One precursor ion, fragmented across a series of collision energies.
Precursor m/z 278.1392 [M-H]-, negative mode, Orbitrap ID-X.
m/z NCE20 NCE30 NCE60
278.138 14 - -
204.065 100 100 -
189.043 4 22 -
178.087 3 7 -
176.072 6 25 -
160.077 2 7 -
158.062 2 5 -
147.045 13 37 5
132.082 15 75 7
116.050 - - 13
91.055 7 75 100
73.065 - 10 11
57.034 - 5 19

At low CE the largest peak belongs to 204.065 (C11H10NO3-); by high CE, 91.055 (C7H7-) is largest.
1. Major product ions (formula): 204.065 C11H10NO3-; 189.043 C10H7NO3-; 176.072 C10H10NO2-; 147.045 C9H7O2-; 132.082 C9H10N-; 116.050 C8H6N-; 91.055 C7H7-; 73.065 C4H9O-
2. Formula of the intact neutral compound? C15H21NO4
3. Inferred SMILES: CN(C(=O)OC(C)(C)C)C(Cc1ccccc1)C(=O)O
4. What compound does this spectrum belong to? Boc-N-Me-Phe-OH
